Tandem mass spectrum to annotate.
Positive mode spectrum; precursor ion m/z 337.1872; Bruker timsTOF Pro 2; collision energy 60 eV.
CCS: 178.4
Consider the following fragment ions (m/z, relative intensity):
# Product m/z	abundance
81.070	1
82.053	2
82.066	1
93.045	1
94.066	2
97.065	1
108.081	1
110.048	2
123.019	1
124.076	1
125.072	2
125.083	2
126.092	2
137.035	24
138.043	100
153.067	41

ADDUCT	[M+H]+
FORMULA	C16H24N4O4
GROUPS	amide, methoxy, pyrrolidine, pyrazole
SMILES	CNC(=O)C12CCOCC1CN(C(=O)c1c(C)nn(C)c1OC)C2
